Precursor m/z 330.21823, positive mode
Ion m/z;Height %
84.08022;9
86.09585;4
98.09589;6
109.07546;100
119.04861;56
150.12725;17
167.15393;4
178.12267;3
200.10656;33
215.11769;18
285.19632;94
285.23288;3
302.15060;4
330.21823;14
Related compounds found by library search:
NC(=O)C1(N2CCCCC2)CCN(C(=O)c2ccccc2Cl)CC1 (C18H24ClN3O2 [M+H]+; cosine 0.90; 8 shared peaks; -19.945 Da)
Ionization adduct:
[M+H]+
State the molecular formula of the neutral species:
C19H27N3O2
Looking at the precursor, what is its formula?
C19H28N3O2+
Give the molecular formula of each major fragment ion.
285.19632 C18H25N2O+, 119.04861 C8H7O+, 109.07546 C6H9N2+
What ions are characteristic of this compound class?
84.08022 = tetrahydropyridinium (piperidine type)
Best-matching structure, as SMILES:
Cc1ccc(C(=O)N2CCC(C(N)=O)(N3CCCCC3)CC2)cc1
Which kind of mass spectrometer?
Orbitrap ID-X
Energy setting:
NCE 30%
